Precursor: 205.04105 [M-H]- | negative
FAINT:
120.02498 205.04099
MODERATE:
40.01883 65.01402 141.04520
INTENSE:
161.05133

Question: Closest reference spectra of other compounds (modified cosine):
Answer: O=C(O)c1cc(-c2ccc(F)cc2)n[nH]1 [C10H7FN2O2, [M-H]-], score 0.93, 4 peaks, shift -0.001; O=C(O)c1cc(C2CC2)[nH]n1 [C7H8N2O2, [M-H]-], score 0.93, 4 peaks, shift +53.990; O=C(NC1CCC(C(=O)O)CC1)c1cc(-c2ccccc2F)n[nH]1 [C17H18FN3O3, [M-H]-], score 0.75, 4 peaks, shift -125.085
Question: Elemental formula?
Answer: C10H7FN2O2
Question: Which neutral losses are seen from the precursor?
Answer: CO2 (carbon dioxide) to 161.05133
Question: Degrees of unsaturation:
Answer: 8
Question: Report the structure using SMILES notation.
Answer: c1ccc(F)c(-c2cc(C(=O)O)[nH]n2)c1
Question: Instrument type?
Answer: Orbitrap ID-X
Question: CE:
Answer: NCE 20%
